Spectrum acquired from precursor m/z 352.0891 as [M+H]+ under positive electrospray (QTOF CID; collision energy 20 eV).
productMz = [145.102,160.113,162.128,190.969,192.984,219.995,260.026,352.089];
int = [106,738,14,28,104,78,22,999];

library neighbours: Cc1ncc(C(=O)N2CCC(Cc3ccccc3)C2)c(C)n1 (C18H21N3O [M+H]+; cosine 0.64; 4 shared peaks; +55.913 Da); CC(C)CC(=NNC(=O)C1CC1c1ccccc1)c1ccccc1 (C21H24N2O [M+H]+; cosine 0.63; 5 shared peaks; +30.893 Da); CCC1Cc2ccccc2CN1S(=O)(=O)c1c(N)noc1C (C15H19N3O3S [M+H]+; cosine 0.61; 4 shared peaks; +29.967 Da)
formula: C16H18ClN3O2S
fragments: 160.113 C11H14N+; 145.102 C11H13+
rdbe: 9
groups: sulfonamide; benzene ring; pyridine; pyrrolidine; aryl chloride
smiles: Cc1ccccc1C1CCN(S(=O)(=O)c2cc(Cl)cnc2N)C1
name: 5-chloro-3-{[3-(2-methylphenyl)pyrrolidin-1-yl]sulfonyl}pyridin-2-amine
